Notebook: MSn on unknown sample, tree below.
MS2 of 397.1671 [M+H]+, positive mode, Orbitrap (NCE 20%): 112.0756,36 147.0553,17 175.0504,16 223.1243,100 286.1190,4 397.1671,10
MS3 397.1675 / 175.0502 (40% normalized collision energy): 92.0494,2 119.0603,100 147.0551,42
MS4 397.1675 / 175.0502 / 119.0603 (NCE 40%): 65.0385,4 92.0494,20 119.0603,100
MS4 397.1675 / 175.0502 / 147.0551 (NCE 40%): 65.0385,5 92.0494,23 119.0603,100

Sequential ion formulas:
C21H22FN4O3+, minus C12H15FN2O gives C9H7N2O2+, minus C2O2 gives C7H7N2+
C21H22FN4O3+, minus C12H15FN2O gives C9H7N2O2+, minus CO gives C8H7N2O+
{"formula": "C21H21FN4O3", "smiles": "O=C(Nc1cccc(F)c1)C1CCN(C(=O)Cn2c(=O)[nH]c3ccccc32)CC1"}
